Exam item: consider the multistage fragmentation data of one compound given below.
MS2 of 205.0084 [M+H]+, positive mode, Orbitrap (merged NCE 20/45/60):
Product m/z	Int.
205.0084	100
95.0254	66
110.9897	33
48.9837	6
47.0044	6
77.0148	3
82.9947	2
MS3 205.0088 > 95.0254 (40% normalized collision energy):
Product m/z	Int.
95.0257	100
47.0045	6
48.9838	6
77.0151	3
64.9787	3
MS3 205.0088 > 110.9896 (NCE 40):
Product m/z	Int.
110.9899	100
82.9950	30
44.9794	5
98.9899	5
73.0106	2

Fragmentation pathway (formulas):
C7H10O3PS+ -(C2H7O2P)-> C5H3OS+
Q: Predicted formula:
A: C7H9O3PS
Q: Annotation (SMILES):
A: c1(P(C)(C)=O)csc(C(=O)O)c1
